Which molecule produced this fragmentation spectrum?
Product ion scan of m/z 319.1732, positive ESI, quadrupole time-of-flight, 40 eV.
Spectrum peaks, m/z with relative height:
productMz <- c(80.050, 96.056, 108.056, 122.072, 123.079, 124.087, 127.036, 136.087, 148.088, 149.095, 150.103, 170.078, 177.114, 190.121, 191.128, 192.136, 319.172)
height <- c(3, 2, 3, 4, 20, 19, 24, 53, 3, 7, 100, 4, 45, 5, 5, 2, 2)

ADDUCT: [M+H]+
NEUTRAL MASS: 318.1656
PRECURSOR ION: C17H21F2N4+
FRAGMENTS: 190.121 C10H14N4+; 177.114 C9H13N4+; 150.103 C8H12N3+; 149.095 C8H11N3+; 136.087 C7H10N3+; 127.036 C7H5F2+; 124.087 C6H10N3+; 123.079 C6H9N3+
FORMULA: C17H20F2N4
RDBE: 9
GROUPS: tertiary amine, aniline nitrogen, benzene ring, piperazine, pyrazole, aryl fluoride
SMILES: Fc1cccc(F)c1CN1CCN(c2cc(C3CC3)n[nH]2)CC1
